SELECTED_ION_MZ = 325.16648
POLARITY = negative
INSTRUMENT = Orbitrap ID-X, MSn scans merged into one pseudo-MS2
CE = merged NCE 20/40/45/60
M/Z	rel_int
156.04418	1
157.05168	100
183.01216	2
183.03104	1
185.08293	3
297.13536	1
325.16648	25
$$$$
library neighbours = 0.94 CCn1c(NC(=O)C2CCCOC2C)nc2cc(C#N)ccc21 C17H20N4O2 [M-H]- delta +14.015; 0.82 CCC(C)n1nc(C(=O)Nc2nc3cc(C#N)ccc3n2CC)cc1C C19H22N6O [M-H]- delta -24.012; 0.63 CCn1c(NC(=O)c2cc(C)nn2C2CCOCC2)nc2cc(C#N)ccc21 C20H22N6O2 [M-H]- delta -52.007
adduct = [M-H]-
formula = C18H22N4O2
fragments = 185.08293 C10H9N4-; 157.05168 C8H5N4-
smiles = CCn1c(NC(=O)CCC2CCOCC2)nc2cc(C#N)ccc21
